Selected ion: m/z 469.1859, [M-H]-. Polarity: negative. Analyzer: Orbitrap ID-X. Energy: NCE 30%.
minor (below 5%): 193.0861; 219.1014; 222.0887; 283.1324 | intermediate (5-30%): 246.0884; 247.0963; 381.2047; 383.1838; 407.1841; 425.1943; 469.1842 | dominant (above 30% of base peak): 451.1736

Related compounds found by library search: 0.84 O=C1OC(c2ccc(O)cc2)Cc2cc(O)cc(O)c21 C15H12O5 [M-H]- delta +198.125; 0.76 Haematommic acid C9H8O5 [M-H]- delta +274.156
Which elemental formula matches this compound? C26H30O8
Identify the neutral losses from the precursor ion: H2O (water) to 451.1736, CO2 (carbon dioxide) to 425.1943
Structural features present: carboxylic acid, phenol, benzene ring
Canonical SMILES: CCCCCc1cc2cc(O)cc(Oc3c(O)cc(O)c(C(=O)O)c3CCCCC)c2c(=O)o1
